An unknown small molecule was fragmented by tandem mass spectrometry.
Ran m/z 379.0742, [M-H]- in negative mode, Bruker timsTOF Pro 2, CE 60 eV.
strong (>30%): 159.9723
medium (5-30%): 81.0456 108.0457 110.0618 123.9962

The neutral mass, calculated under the [M-H]- assumption, is 379.0742 + 1.0073 = 380.0815 Da.
Of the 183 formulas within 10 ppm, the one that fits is C17H18Cl2N4O2 (+2.1 ppm, RDBE 10).
Key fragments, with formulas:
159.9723 C6H4Cl2N-, loss of C11H13N3O2
123.9962 C6H3ClN-, loss of C11H14ClN3O2
110.0618 C6H8NO-, loss of C11H9Cl2N3O
108.0457 C6H6NO-, loss of C11H11Cl2N3O
81.0456 C4H5N2-, loss of C13H12Cl2N2O2
Output: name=N-(2,4-dichlorophenyl)-1-(1-methyl-1H-pyrazole-5-carbonyl)piperidine-2-carboxamide; formula=C17H18Cl2N4O2; smiles=Cn1nccc1C(=O)N1CCCCC1C(=O)Nc1ccc(Cl)cc1Cl
